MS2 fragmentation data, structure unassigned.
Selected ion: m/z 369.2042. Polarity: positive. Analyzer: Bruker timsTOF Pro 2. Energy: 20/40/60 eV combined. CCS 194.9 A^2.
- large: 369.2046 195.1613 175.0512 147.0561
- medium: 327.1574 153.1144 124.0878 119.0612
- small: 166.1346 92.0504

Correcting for [M+H]+, the parent compound comes out at 369.2042 - 1.0073 = 368.1969 Da.
53 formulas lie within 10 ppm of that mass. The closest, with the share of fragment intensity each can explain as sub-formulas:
C16H25FN6O3 -0.8 ppm, 98%
C17H29N4O3P -2.2 ppm, 100%
C19H24N6O2 +2.3 ppm, 100%
C14H25ClN10 +4.6 ppm, 100%
C16H28N6O2S -6.8 ppm, 98%
Coverage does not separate C19H24N6O2 from C14H25ClN10; the formula is C19H24N6O2 (+2.3 ppm, RDBE 11).
Explained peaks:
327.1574 C16H19N6O2+, loss of propene (C3H6)
195.1613 C10H19N4+, loss of C9H6N2O2
175.0512 C9H7N2O2+, loss of C10H18N4
166.1346 C9H16N3+, loss of C10H9N3O2
153.1144 C7H13N4+, loss of C12H12N2O2
147.0561 C8H7N2O+, loss of C11H18N4O
124.0878 C6H10N3+, loss of C13H15N3O2
119.0612 C7H7N2+, loss of C12H18N4O2
92.0504 C6H6N+, loss of C13H19N5O2
The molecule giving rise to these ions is CC(C)n1cnnc1C1CCCN(C(=O)c2ccc3[nH]c(=O)n(C)c3c2)C1 (C19H24N6O2).
